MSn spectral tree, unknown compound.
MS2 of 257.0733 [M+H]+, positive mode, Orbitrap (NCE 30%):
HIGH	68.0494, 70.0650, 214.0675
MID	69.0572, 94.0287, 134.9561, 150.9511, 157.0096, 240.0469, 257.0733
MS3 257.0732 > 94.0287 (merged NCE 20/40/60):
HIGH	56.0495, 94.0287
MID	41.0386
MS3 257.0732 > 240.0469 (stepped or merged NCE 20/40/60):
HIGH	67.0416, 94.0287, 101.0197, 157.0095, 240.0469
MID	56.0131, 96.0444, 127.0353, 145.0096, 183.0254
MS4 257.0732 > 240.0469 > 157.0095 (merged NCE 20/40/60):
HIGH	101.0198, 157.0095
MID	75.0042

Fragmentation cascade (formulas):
C11H11F2N2O3+ -(C6H7F2NO2)-> C5H4NO+
C11H11F2N2O3+ -(H3N)-> C11H8F2NO3+ -(C4H5NO)-> C7H3F2O2+
formula	C11H10F2N2O3
name	(3R,7S)-10,13-difluoro-2,8-dioxa-5-azatricyclo[7.4.0.0,3,7]trideca-1(13),9,11-triene-5-carboxamide
smiles	c1(F)ccc(F)c2c1OC1CN(C(N)=O)CC1O2
